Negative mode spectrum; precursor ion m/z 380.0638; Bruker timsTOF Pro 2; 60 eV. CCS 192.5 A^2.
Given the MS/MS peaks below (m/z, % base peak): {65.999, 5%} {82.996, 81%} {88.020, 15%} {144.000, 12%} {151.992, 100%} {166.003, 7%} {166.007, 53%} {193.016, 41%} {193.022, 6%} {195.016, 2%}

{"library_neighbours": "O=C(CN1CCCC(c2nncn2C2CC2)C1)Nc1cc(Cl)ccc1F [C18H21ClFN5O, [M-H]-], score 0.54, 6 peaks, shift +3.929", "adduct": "[M-H]-", "neutral_mass": "381.0714", "candidate_formulas": "C17H17ClFN3O2S (-0.9 ppm), C10H17ClN7O5P (-1.7 ppm), C14H15ClF3N3O4 (+2.0 ppm), C10H17F2NO12 (-2.1 ppm), C18H12FN5O2S (+3.9 ppm); 156 CHNOPSFCl formulas within 10 ppm", "formula": "C17H17ClFN3O2S", "smiles": "N1(CC(=O)Nc2cc(Cl)ccc2F)CCN(C(=O)c2cccs2)CC1"}
